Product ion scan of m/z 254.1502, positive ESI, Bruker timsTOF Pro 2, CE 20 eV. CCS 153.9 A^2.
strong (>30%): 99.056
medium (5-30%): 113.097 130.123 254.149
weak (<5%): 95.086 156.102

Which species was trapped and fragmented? [M+H]+. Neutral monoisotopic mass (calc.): 253.1426. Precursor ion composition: C12H20N3O3+. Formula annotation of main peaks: 156.102 C8H14NO2+, 130.123 C7H16NO+, 113.097 C7H13O+, 99.056 C4H7N2O+, 95.086 C7H11+. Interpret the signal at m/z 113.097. C7H13O+. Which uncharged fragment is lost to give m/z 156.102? C4H6N2O. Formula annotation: C12H19N3O3. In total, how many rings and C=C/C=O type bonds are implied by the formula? 5. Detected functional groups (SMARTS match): urea. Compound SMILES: CC(NC(=O)NCc1ccon1)C1CCCCO1. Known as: 1-[1-(oxan-2-yl)ethyl]-3-[(1,2-oxazol-3-yl)methyl]urea.
